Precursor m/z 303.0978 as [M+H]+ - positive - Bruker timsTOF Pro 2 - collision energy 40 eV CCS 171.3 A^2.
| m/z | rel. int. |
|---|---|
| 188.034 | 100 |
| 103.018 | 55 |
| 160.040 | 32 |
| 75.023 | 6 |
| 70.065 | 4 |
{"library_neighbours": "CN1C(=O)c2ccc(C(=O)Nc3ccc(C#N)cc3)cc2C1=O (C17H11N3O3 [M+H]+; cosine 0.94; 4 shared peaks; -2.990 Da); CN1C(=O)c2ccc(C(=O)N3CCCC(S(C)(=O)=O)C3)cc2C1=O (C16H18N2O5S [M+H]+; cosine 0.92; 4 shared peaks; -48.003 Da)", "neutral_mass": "302.0903", "formula": "C15H14N2O5", "fragments": "188.034 C10H6NO3+, 160.040 C9H6NO2+, 103.018 C7H3O+, 75.023 C6H3+, 70.065 C4H8N+", "diagnostic_ions": "70.065 = pyrrolinium (proline/pyrrolidine immonium)", "rdbe": "10", "groups": "carboxylic acid, amide, imide, benzene ring, pyrrolidine", "smiles": "CN1C(=O)c2ccc(C(=O)N3CCCC3C(=O)O)cc2C1=O"}
